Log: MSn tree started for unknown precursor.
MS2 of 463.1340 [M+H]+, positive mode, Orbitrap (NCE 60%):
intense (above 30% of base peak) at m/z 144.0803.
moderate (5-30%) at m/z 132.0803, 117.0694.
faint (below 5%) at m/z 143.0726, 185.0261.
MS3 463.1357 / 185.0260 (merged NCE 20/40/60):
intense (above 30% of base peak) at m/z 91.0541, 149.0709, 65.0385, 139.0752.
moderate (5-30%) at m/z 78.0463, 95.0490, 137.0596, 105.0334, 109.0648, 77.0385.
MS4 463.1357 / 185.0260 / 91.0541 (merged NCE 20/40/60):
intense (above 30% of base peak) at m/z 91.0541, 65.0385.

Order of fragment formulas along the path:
C22H27N2O5S2+, minus C14H18N2O2S gives C8H9O3S+, minus CH2O3S gives C7H7+
Which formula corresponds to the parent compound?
C22H26N2O5S2
SMILES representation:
COc1ccc(S(=O)(=O)C2CS(=O)(=O)CC2NCCc2c[nH]c3ccccc23)cc1C
